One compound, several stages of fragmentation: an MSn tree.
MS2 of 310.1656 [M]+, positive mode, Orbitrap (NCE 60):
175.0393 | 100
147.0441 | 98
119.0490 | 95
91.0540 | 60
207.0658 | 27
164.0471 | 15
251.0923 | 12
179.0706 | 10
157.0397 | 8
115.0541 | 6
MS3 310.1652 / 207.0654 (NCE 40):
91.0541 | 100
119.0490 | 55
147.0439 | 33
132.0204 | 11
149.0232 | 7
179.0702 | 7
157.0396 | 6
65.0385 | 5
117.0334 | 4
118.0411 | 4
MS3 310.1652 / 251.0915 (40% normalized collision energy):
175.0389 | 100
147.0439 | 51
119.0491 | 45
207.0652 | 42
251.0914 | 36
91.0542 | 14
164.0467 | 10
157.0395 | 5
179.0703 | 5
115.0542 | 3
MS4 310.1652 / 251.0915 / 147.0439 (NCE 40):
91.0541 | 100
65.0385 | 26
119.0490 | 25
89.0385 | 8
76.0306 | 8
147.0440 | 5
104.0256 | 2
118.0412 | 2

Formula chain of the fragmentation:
C16H24NO5+, minus C5H13NO gives C11H11O4+
C16H24NO5+, minus C3H9N gives C13H15O5+, minus C4H8O3 gives C9H7O2+
Formula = C16H24NO5+
Np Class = Shikimates and Phenylpropanoids; Phenylpropanoids (C6-C3)
Smiles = COc1cc(C=CC(=O)OCC[N+](C)(C)C)cc(OC)c1O
Name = sinapine iodide
Reported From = Arabidopsis thaliana, Brassica napus, Isatis quadrialata, among others
